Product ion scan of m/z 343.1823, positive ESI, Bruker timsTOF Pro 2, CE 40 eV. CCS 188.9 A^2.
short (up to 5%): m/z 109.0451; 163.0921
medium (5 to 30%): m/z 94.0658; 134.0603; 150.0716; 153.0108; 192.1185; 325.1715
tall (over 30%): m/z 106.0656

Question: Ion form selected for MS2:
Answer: [M+H]+
Question: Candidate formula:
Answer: C20H23FN2O2
Question: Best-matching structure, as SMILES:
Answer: C1CN(C(=O)CCc2ccncc2)CCC1(O)Cc1ccccc1F
